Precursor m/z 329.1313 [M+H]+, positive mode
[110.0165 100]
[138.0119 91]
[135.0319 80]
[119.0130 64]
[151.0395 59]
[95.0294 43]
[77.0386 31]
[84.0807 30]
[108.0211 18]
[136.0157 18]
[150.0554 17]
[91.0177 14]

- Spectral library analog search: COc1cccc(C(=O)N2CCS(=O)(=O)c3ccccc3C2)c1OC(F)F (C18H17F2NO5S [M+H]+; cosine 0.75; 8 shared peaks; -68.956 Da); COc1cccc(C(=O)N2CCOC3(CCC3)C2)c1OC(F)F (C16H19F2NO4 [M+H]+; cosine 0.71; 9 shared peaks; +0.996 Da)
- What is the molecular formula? C15H18F2N2O4
- Major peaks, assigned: 151.0395 C8H7O3+, 135.0319 C7H5NO2+, 119.0130 C7H3O2+, 84.0807 C5H10N+, 77.0386 C6H5+
- Marker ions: 77.0386 = phenyl
- Enter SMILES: c1ccc(C(=O)NC2CCCCNC2=O)c(OC(F)F)c1OC
- MS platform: Bruker timsTOF Pro 2
- Which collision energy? 60 eV
- CCS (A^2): 167.8
